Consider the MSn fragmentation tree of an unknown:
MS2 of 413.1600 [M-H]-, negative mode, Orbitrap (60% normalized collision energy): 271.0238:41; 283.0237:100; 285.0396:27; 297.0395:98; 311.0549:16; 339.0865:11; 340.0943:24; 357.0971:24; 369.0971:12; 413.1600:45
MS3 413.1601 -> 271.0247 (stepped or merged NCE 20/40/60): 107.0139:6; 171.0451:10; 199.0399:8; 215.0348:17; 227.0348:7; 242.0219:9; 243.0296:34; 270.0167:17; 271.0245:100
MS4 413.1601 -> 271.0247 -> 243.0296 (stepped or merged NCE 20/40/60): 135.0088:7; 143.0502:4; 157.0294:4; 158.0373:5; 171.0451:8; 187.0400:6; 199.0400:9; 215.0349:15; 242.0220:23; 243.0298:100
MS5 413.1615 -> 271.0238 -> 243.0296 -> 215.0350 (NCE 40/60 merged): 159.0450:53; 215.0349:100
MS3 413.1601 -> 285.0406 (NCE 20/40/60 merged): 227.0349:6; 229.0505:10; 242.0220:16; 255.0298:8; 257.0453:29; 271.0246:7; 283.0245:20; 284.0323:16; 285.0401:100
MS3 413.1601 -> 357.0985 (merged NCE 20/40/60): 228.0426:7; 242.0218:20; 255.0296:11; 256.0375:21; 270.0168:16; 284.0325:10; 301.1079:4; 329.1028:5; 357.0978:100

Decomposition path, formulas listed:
C23H25O7- -(C9H18O)-> C14H7O6- -(CO)-> C13H7O5- -(CO)-> C12H7O4-
C23H25O7- -(C8H16O)-> C15H9O6-
C23H25O7- -(C4H8)-> C19H17O7-
Formula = C23H26O7
Class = Organoheterocyclic compounds > Benzopyrans
Np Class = Shikimates and Phenylpropanoids > Xanthones > Plant xanthones
Name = Garcinone C
Smiles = CC(C)=CCc1c(O)cc2oc3cc(O)c(O)c(CCC(C)(C)O)c3c(=O)c2c1O
